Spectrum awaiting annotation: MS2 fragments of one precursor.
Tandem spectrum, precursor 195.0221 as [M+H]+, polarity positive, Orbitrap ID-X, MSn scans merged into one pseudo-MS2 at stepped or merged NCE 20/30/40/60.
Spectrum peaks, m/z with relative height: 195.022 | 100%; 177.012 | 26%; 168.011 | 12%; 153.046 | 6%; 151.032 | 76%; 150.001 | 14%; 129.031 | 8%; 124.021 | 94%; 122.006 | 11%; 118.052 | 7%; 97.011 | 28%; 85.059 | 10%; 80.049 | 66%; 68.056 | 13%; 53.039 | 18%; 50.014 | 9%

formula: C8H6N2O2S
smiles: O=C(O)c1ccc(-c2cn[nH]c2)s1
name: 5-(1H-Pyrazol-4-yl)thiophene-2-carboxylic Acid
